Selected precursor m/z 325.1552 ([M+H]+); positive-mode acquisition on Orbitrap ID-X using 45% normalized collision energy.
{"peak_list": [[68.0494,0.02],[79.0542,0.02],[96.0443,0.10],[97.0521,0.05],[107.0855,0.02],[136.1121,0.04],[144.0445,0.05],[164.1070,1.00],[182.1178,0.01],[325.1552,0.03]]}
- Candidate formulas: C13H26Cl2N4O (-1.4 ppm), C19H20N2O3 (+1.6 ppm), C11H21F5N2O3 (+2.1 ppm), C9H18F2N8O3 (+2.9 ppm), C13H21N6O2P (+4.8 ppm); 21 CHNOPSFCl formulas within 5 ppm
- What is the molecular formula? C19H20N2O3
- Is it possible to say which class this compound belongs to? Indolecarboxylic acids and derivatives
- What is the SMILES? O=C(OC1CC2CC3CC(C1)N2CC3=O)c1c[nH]c2ccccc12
- Molecule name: dolasetron
